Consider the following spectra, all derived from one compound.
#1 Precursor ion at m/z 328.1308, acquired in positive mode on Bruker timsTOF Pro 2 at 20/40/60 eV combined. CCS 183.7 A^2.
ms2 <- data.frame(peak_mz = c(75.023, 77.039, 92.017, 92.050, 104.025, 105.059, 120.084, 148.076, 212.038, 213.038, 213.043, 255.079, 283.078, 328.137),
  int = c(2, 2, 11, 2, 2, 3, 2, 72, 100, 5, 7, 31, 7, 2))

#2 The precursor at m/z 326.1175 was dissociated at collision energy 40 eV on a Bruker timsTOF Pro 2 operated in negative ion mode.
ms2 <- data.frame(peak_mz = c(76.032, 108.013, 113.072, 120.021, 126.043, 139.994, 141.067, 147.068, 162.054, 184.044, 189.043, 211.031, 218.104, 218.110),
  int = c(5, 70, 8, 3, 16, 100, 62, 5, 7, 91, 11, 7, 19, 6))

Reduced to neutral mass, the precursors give 327.1235 from 328.1308 as [M+H]+, 327.1248 from 326.1175 as [M-H]-.
1. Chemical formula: C14H21N3O4S
2. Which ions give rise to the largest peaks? from the [M+H]+ precursor, 255.079 C11H15N2O3S+, 212.038 C9H10NO3S+, 148.076 C9H10NO+, 92.017 C2H6NOS+
3. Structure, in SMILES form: CCNC(=O)C(C)NC(=O)c1ccc(S(=O)(=O)N(C)C)cc1
